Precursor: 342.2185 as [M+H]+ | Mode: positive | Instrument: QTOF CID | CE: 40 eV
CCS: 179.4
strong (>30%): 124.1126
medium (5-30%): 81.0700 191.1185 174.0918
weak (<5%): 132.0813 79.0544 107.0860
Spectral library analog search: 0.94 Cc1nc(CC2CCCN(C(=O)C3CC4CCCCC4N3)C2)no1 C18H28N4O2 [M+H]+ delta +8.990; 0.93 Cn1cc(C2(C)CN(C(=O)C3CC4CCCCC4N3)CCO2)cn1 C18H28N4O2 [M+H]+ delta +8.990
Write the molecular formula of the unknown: C20H27N3O2
Key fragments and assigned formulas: 191.1185 C11H15N2O+; 124.1126 C8H14N+; 81.0700 C6H9+
Interpret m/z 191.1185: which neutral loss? C9H13NO
Output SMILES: CC(=O)Nc1cccc2c1CCN(C(=O)C1CC3CCCCC3N1)C2
